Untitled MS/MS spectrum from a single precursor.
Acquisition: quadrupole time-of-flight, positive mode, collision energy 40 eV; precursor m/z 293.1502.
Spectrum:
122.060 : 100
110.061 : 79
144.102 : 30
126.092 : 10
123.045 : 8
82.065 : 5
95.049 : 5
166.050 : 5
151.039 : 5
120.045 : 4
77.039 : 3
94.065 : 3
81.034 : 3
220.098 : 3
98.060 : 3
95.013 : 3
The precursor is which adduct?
[M+H]+
Neutral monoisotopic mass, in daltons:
292.1423
Write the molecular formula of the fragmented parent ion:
C15H21N2O4+
Key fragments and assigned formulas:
166.050 C8H8NO3+; 151.039 C8H7O3+; 126.092 C7H12NO+; 123.045 C7H7O2+; 122.060 C7H8NO+; 110.061 C6H8NO+; 95.049 C6H7O+; 82.065 C5H8N+
Fragment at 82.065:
C5H8N+
Lost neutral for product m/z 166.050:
C7H13NO
Molecular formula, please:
C15H20N2O4
So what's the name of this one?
5-{1-[(dimethylamino)methyl]cyclopropanecarbonyl}-4H,5H,6H,7H-furo[3,2-c]pyridine-4-carboxylic acid
What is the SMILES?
CN(C)CC1(C(=O)N2CCc3occc3C2C(=O)O)CC1
